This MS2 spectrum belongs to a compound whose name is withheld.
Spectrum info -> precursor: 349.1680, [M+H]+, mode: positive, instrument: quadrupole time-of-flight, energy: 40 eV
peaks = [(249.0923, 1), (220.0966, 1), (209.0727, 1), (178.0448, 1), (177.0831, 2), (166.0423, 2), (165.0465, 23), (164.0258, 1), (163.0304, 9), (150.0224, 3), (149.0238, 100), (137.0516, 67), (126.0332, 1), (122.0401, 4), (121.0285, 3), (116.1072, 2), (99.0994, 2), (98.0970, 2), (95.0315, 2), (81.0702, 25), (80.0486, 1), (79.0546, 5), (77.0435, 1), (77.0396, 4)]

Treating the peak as [M+H]+ leaves a neutral of 349.1680 - 1.0073 = 348.1607 Da.
Accurate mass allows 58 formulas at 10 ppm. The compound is C17H21FN4O3 (+2.7 ppm, 9 rings plus double bonds).
Breaking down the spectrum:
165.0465 C8H6FN2O+, loss of C9H16N2O2
163.0304 C8H4FN2O+, loss of C9H18N2O2
137.0516 C7H6FN2+, loss of C10H16N2O3
81.0702 C6H9+, loss of C11H13FN4O3
79.0546 C6H7+, loss of C11H15FN4O3
Hit: 1-{1-[3-(3-fluorophenyl)-1,2,4-oxadiazol-5-yl]ethyl}-3-(3-hydroxy-2,2-dimethylcyclobutyl)urea, C17H21FN4O3, CC(NC(=O)NC1CC(O)C1(C)C)c1nc(-c2cccc(F)c2)no1
